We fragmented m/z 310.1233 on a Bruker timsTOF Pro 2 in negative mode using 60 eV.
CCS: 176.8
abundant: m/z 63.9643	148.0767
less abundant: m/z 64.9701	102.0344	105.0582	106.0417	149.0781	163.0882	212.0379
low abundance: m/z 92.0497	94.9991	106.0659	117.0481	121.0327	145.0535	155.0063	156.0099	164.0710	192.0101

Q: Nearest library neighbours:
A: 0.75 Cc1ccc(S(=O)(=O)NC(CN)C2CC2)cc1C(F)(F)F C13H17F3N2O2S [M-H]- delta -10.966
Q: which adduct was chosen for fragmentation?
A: [M-H]-
Q: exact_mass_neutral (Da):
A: 311.1304
Q: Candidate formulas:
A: C12H15F2N7O (-0.1 ppm), C14H21N3O3S (+0.7 ppm), C11H19F6NO2 (-4.6 ppm); 34 CHNOPSFCl formulas within 10 ppm
Q: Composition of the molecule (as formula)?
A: C14H21N3O3S
Q: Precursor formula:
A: C14H20N3O3S-
Q: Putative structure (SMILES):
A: CN(C)C(=O)c1cccc(S(=O)(=O)NCC2CCCN2)c1
